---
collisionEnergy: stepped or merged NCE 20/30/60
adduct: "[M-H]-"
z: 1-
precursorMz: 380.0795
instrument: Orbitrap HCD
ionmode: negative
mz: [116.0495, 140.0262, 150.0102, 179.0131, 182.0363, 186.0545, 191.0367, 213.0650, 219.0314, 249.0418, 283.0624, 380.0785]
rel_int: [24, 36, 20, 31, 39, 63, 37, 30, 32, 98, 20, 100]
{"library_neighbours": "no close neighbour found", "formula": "C20H16ClN3O3", "fragments": "249.0418 C12H10ClN2O2-; 191.0367 C10H8ClN2-; 186.0545 C11H8NO2-", "groups": "imide, ketone, aniline nitrogen, benzene ring, aryl chloride", "smiles": "CC(=O)C1=NN(c2cccc(Cl)c2C)C2C(=O)N(c3ccccc3)C(=O)C12"}
